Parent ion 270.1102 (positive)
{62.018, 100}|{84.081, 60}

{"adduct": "[M+Na]+", "neutral_mass": "247.1208", "candidate_formulas": "C14H17NO3 (+0.5 ppm), C7H17N7OS (-2.2 ppm), C9H18ClN5O (+4.0 ppm), C11H18FNO4 (-4.1 ppm), C8H18N5O2P (+4.7 ppm); 6 CHNOPSFCl formulas within 5 ppm", "formula": "C14H17NO3", "groups": "carboxylic acid; amide; benzene ring; piperidine", "smiles": "Cc1ccccc1C(=O)N1CCCCC1C(=O)O", "name": "1-(2-METHYLBENZOYL)PIPERIDINE-2-CARBOXYLIC ACID", "instrument": "Orbitrap ID-X", "collision_energy": "NCE 60%"}
